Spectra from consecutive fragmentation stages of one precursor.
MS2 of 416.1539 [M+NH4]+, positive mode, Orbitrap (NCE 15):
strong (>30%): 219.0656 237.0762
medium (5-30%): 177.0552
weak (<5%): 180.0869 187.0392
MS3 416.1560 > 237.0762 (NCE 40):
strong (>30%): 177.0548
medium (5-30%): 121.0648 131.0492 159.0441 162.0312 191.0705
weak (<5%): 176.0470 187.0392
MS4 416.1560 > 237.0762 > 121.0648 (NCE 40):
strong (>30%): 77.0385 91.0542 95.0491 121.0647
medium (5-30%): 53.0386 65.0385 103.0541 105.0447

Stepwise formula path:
C18H26NO10+ -(C6H13NO5)-> C12H13O5+ -(C4H4O4)-> C8H9O+
Molecular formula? C18H22O10. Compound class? Organic oxygen compounds > Organooxygen compounds > Carbohydrates and carbohydrate conjugates. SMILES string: COc1cc2occc2c(OC2OC(CO)C(O)C(O)C2O)c1CCC(=O)O.
